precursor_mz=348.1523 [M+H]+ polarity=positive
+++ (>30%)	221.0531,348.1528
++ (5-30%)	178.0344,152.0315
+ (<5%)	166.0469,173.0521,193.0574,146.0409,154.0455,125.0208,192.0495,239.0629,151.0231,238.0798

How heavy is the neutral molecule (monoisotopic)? 347.1445
Which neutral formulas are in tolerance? C18H19F2N3O2 (+1.4 ppm), C11H25NO11 (+6.5 ppm), C8H23ClFN9OS (+9.0 ppm); 62 CHNOPSFCl formulas within 10 ppm
Predicted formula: C18H19F2N3O2
Fragment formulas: 221.0531 C11H7F2N2O+; 178.0344 C9H4F2N2+
Propose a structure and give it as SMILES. Cc1cc(C(=O)N2C3CCC2CC(O)C3)nn1-c1ccc(F)cc1F
Annotated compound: 8-[1-(2,4-difluorophenyl)-5-methyl-1H-pyrazole-3-carbonyl]-8-azabicyclo[3.2.1]octan-3-ol
Instrument: Bruker timsTOF Pro 2
Collision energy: stepped 20/40/60 eV
Collision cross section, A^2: 181.8
